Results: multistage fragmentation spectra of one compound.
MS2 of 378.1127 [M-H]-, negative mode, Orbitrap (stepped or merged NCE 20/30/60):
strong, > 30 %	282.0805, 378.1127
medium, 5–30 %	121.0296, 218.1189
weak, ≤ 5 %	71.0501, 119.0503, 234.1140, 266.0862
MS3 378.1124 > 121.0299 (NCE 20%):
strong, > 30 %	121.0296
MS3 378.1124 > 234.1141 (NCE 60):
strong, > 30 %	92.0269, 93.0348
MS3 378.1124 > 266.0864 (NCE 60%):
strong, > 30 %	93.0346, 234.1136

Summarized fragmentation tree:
C17H20N3O5S- -(C4H4N2O2)-> C13H16NO3S-
1. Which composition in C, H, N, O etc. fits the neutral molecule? C17H21N3O5S
2. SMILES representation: Cc1cc(NS(=O)(=O)c2cccc(C(=O)N3CCOCC(C)C3)c2)no1
